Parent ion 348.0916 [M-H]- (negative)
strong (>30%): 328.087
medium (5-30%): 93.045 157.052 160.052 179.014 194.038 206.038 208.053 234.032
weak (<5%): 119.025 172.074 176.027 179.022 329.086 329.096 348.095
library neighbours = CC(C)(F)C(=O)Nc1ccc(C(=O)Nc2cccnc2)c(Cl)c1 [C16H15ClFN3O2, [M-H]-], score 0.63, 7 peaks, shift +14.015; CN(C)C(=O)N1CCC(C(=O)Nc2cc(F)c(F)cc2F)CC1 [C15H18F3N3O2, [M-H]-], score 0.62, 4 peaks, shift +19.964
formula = C17H17ClFN3O2
fragments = 328.087 C17H15ClN3O2-, 234.032 C12H9ClNO2-, 208.053 C11H11ClNO-, 206.038 C11H9ClNO-, 194.038 C10H9ClNO-, 160.052 C8H6N3O-, 119.025 C6H3N2O-, 93.045 C5H5N2-
smiles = CC(C)(C(=O)NCC(=O)Nc1cccnc1)c1ccc(Cl)cc1F
instrument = Bruker timsTOF Pro 2
collision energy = stepped 20/40/60 eV
ccs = 184.9
